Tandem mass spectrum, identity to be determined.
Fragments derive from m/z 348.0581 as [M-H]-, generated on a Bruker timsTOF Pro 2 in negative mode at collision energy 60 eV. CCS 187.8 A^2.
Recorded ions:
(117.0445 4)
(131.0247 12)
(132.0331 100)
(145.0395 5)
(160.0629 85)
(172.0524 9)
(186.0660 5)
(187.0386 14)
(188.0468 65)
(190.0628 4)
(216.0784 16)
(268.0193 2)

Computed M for [M-H]-: 348.0581 + 1.0073 = 349.0654
Elemental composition C16H16ClN3O2S (+0.6 ppm, RDBE 10), picked from 105 formulas within 10 ppm.
How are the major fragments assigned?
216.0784 C11H10N3O2-, loss of C5H5ClS
190.0628 C9H8N3O2-, loss of C7H7ClS
188.0468 C9H6N3O2-, loss of C7H9ClS
187.0386 C9H5N3O2-, loss of C7H10ClS
186.0660 C10H8N3O-, loss of C6H7ClOS
172.0524 C9H6N3O-, loss of C7H9ClOS
145.0395 C8H5N2O-, loss of C8H10ClNOS
131.0247 C7H3N2O-, loss of C9H12ClNOS
117.0445 C7H5N2-, loss of C9H10ClNO2S
Fragment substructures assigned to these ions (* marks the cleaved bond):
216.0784 *N(C)C(=O)c1ccc2c(c1)[nH]c(=O)n2CC
190.0628 *N(C)C(=O)c1ccc2c(c1)[nH]c(=O)n2*
188.0468 *N(C)C(=O)c1ccc2c(c1)[nH]c(=O)n2*
187.0386 *N(C)C(=O)c1ccc2c(c1)[nH]c(=O)n2*
The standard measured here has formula C16H16ClN3O2S and structure CCn1c(=O)[nH]c2cc(C(=O)N(C)Cc3ccc(Cl)s3)ccc21.
